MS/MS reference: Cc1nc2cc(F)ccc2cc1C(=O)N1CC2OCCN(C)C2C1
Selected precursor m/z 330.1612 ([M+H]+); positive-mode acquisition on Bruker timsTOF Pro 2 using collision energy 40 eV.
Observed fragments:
mz: [112.0761, 133.0451, 139.0867, 141.1024, 146.0399, 160.0560, 162.0710, 188.0510, 190.0666, 330.1620]
intensity: [8, 10, 4, 2, 3, 80, 5, 100, 79, 11]
Collision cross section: 177.9
